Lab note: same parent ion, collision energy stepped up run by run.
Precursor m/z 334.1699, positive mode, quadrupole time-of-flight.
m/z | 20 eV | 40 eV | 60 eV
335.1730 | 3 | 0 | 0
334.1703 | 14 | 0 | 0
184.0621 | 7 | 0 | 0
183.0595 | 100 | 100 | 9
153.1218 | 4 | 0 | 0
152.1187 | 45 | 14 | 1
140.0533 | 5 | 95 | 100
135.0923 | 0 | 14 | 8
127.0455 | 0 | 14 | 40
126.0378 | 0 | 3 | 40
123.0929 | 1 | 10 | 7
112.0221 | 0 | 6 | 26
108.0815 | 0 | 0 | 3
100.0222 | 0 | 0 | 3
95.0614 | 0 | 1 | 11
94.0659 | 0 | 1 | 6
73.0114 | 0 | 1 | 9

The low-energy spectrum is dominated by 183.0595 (C8H11N2OS+), the high-energy spectrum by 140.0533 (C7H10NS+).
- Adduct: [M+H]+
- Assign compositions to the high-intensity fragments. 183.0595 C8H11N2OS+; 152.1187 C8H14N3+; 140.0533 C7H10NS+; 135.0923 C8H11N2+; 127.0455 C6H9NS+; 126.0378 C6H8NS+; 123.0929 C7H11N2+; 112.0221 C5H6NS+
- Chemical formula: C16H23N5OS
- Molecular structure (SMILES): Cc1csc(C(C)CNC(=O)N2CCC(c3cnn(C)c3)C2)n1
